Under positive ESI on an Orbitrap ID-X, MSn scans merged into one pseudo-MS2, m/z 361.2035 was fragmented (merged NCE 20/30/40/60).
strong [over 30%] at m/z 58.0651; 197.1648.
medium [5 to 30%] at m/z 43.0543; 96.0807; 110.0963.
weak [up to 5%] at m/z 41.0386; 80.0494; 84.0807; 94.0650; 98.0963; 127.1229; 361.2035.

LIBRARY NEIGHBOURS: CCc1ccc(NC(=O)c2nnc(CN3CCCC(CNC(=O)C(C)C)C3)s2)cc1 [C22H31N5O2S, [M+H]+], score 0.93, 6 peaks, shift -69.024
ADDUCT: [M+H]+
NEUTRAL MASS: 360.1962
FORMULA: C19H25FN4O2
PRECURSOR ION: C19H26FN4O2+
FRAGMENTS: 197.1648 C11H21N2O+, 110.0963 C7H12N+, 98.0963 C6H12N+, 96.0807 C6H10N+, 94.0650 C6H8N+, 84.0807 C5H10N+, 58.0651 C3H8N+, 43.0543 C3H7+
DIAGNOSTIC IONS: 84.0807 = tetrahydropyridinium (piperidine type)
SMILES: CC(C)C(=O)NCC1CCCN(Cc2nc(-c3ccc(F)cc3)no2)C1
